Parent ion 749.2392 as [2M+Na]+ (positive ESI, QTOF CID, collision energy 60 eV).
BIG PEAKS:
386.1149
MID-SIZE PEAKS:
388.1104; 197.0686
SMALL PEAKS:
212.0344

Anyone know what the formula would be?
C17H21N3O4S
Major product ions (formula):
197.0686 C10H10N2NaO+
Tentative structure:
CS(=O)(=O)N1CCCC(C(=O)NCc2cc(-c3ccccc3)no2)C1
Identified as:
1-methanesulfonyl-N-[(3-phenyl-1,2-oxazol-5-yl)methyl]piperidine-3-carboxamide
